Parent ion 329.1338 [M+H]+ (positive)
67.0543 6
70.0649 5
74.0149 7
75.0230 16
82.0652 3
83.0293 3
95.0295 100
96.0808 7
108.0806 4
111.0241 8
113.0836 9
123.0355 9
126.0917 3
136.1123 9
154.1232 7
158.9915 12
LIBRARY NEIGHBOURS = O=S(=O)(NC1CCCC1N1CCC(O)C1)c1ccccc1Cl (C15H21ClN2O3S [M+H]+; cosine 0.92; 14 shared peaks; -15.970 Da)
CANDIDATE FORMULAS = C15H21FN2O3S (+2.5 ppm), C11H21FN2O8 (-5.1 ppm), C15H18F2N2O4 (+9.3 ppm); 61 CHNOPSFCl formulas within 10 ppm
FORMULA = C15H21FN2O3S
RDBE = 6
SMILES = c1cccc(F)c1S(=O)(=O)NC1CCCC1N1CCC(O)C1
INSTRUMENT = Bruker timsTOF Pro 2
COLLISION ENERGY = 60 eV
CCS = 170.6
